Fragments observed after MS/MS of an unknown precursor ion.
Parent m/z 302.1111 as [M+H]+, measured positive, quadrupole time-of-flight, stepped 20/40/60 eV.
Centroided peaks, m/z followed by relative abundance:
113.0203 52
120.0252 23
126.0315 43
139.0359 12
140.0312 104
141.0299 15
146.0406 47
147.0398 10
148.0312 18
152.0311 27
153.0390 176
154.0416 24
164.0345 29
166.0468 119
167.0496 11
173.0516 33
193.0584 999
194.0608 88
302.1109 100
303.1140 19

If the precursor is [M+H]+, then M = 302.1111 - 1.0073 = 301.1038 Da.
There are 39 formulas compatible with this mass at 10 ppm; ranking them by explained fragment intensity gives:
C16H13F2N3O +3.8 ppm, 92%
C13H17F2N3OS -7.4 ppm, 90%
C13H14F3N3O2 0.0 ppm, 85%
C8H20FN5O2S2 -1.4 ppm, 85%
C14H18F2NO2P -1.7 ppm, 85%
Selected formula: C16H13F2N3O (error +3.8 ppm, RDBE 11).
Diagnostic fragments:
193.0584 C10H7F2N2+, loss of C6H7NO
146.0406 C9H5FN+, loss of C7H9FN2O
113.0203 C6H3F2+, loss of C10H11N3O
Record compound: 1-{[1-(2,4-difluorophenyl)-1H-pyrazol-3-yl]methyl}-4-methyl-1,2-dihydropyridin-2-one [C16H13F2N3O] Cc1ccn(Cc2ccn(-c3ccc(F)cc3F)n2)c(=O)c1
